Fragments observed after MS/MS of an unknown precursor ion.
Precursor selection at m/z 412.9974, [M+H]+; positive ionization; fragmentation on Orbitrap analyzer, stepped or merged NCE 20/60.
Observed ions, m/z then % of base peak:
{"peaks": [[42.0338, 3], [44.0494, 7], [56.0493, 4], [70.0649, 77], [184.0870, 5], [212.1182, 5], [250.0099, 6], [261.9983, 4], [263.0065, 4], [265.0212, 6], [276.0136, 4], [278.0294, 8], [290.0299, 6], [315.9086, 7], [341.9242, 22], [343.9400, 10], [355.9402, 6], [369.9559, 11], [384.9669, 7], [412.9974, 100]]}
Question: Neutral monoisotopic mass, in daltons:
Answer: 411.9898
Question: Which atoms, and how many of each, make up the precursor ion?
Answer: C15H19Br2N4+
Question: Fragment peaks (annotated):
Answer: 384.9669 C13H15Br2N4+, 369.9559 C13H14Br2N3+, 343.9400 C11H12Br2N3+, 341.9242 C11H10Br2N3+, 315.9086 C9H8Br2N3+, 278.0294 C12H13BrN3+, 70.0649 C4H8N+, 44.0494 C2H6N+
Question: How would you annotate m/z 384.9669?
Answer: C13H15Br2N4+
Question: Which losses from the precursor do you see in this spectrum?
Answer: C2H4 (ethylene) to 384.9669
Question: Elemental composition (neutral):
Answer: C15H18Br2N4
Question: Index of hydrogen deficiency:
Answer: 8
Question: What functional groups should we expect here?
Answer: secondary amine; benzene ring; piperazine; imidazole; aryl bromide
Question: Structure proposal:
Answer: Cc1c(Br)c(Br)c2c3c1nc(N1CCNCC1)n3CCC2
